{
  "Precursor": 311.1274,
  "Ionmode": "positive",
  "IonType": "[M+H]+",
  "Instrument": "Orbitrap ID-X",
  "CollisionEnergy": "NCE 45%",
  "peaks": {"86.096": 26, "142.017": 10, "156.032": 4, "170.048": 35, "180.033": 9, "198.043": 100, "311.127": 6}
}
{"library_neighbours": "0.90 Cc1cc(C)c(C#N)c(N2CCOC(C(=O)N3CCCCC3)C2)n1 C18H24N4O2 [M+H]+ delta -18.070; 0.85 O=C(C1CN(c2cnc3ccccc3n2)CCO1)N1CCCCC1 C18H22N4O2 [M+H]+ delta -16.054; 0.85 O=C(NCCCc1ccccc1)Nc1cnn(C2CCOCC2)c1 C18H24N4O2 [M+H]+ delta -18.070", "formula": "C14H19ClN4O2", "groups": "amide; piperidine; morpholine; pyrimidine; aryl chloride", "smiles": "O=C(C1CN(c2ncc(Cl)cn2)CCO1)N1CCCCC1"}
